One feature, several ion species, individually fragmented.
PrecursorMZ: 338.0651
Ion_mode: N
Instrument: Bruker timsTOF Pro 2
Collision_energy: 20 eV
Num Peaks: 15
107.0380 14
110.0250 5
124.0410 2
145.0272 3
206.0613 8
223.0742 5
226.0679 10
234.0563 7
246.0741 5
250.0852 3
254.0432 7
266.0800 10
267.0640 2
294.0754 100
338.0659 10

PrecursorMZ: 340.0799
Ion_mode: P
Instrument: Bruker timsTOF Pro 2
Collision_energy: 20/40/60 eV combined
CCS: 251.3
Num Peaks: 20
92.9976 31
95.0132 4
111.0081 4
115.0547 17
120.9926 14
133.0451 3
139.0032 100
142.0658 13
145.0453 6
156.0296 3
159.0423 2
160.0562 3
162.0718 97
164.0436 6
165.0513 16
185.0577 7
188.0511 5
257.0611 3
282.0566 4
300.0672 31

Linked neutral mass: 339.0724 from 338.0651 as [M-H]-; 339.0726 from 340.0799 as [M+H]+
Give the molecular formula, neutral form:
C16H12F3NO4
Peak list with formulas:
from the [M-H]- precursor, 294.0754 C15H11F3NO2-, 266.0800 C14H11F3NO-, 234.0563 C15H8NO2-, 206.0613 C14H8NO-, 107.0380 C6H5NO-
So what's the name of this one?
5-({2-[2-(trifluoromethyl)phenyl]cyclopropyl}carbamoyl)furan-3-carboxylic acid
Predicted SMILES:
O=C(O)c1coc(C(=O)NC2CC2c2ccccc2C(F)(F)F)c1
